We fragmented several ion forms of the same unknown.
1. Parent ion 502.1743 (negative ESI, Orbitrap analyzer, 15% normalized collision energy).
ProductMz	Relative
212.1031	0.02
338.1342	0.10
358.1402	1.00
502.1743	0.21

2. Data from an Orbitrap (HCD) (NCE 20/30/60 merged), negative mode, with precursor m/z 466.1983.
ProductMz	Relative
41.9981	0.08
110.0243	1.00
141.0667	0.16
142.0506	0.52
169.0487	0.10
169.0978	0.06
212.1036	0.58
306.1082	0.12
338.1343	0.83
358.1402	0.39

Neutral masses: 467.2049 from 502.1743 as [M+Cl]-; 467.2056 from 466.1983 as [M-H]-.
{"formula": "C22H30FN3O7", "fragments": "from the [M-H]- precursor, 358.1402 C18H20N3O5-; 338.1343 C15H20N3O6-; 212.1036 C9H14N3O3-; 142.0506 C6H8NO3-; 110.0243 C5H4NO2-", "smiles": "CC(C)C(NC(=O)OCc1ccccc1)C(=O)NC(C)C(=O)NC(CC(=O)OC)C(=O)CF"}
